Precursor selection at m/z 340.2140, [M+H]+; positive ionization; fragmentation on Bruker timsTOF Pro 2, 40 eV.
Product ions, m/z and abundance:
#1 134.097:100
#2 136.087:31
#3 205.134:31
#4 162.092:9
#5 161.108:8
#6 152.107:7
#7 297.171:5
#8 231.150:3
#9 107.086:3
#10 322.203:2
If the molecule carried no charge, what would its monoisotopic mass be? 339.2059. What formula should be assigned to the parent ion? C19H26N5O+. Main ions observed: 205.134 C12H17N2O+, 162.092 C10H12NO+, 161.108 C10H13N2+, 136.087 C7H10N3+, 134.097 C9H12N+. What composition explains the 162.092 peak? C10H12NO+. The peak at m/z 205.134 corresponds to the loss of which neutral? C7H9N3. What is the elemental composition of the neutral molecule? C19H25N5O. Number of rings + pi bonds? 10. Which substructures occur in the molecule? amide, pyridine, piperazine. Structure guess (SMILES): Cc1nccnc1N1CCN(C(=O)c2ccc(C(C)(C)C)cn2)CC1.
